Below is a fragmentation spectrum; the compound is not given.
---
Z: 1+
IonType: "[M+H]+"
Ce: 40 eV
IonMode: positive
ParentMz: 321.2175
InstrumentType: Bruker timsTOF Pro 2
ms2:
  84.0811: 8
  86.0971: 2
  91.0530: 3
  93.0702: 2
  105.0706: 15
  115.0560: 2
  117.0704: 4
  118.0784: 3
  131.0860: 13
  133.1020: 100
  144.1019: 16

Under [M+H]+, neutral M equals 321.2175 - 1.0073 = 320.2102 Da.
Of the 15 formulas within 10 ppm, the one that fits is C18H28N2O3 (+0.7 ppm, RDBE 6).
Interpretation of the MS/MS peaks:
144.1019 C7H14NO2+, loss of C11H15NO
133.1020 C10H13+, loss of C8H16N2O3
131.0860 C10H11+, loss of C8H18N2O3
117.0704 C9H9+, loss of C9H20N2O3
105.0706 C8H9+, loss of C10H20N2O3
84.0811 C5H10N+, loss of C13H19NO3
Q: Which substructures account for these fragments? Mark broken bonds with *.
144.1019 *C(NC(=O)COC)C(C)C
133.1020 *C(C)c1cccc(C)c1C
131.0860 *C(C)c1cccc(C)c1C
105.0706 *c1cccc(C)c1C
Everything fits (2S)-N-[1-(2,3-dimethylphenyl)ethyl]-2-(2-methoxyacetamido)-3-methylbutanamide, C18H28N2O3, SMILES COCC(=O)NC(C(=O)NC(C)c1cccc(C)c1C)C(C)C.
